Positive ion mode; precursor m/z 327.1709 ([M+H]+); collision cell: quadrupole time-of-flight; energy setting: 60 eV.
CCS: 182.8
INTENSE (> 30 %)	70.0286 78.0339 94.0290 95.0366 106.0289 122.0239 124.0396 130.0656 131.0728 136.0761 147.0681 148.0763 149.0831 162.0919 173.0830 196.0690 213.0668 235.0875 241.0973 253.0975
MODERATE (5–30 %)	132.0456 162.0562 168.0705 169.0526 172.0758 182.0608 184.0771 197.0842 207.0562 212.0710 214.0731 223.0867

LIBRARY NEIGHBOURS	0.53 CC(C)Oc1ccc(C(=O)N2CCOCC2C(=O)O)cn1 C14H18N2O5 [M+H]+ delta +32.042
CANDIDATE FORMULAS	C13H28Cl2N4O (-1.2 ppm), C19H22N2O3 (+1.8 ppm), C17H27O4P (-3.3 ppm), C14H23ClN6O (+4.4 ppm), C16H26N2O3S (-8.6 ppm); 38 CHNOPSFCl formulas within 10 ppm
FORMULA	C19H22N2O3
PRECURSOR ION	C19H23N2O3+
SMILES	c1cc(OC(C)C)ncc1C(=O)N1CCCc2cc(OC)ccc21
